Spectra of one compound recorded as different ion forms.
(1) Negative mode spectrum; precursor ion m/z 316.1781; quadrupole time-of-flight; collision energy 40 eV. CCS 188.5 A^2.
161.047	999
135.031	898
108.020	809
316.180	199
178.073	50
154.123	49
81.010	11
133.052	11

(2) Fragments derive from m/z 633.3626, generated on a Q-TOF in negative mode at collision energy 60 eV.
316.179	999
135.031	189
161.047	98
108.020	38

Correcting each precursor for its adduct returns 317.1854 from 316.1781 as [M-H]-; 317.1849 from 633.3626 as [2M-H]-.
Predicted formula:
C16H23N5O2
Assign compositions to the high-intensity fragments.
from the [2M-H]- precursor, 316.179 C16H22N5O2-; 161.047 C7H5N4O-; 135.031 C5H3N4O-
Identify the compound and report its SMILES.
N(C(=O)CC1CCCCC1C)C(C)c1nnc2c(=O)[nH]ccn12
